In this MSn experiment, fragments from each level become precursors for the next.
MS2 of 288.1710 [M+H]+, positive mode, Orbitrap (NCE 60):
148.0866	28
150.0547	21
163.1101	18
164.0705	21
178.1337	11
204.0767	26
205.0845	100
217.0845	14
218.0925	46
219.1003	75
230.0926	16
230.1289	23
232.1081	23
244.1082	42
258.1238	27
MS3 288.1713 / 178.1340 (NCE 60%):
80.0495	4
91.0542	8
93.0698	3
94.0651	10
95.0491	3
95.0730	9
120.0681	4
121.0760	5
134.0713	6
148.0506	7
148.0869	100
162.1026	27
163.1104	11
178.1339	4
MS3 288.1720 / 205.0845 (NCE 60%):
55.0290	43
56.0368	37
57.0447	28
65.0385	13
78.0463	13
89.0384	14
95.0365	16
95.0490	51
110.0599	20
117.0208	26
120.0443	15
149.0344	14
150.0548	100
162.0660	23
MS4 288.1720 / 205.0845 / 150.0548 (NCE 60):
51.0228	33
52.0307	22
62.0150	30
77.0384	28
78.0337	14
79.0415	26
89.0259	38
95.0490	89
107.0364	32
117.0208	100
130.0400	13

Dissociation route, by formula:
C16H22N3O2+, minus C6H11 gives C10H11N3O2+
Candidate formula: C16H21N3O2
Output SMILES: COc1ccc(-c2nnc3n2CCCCCC3)c(OC)c1
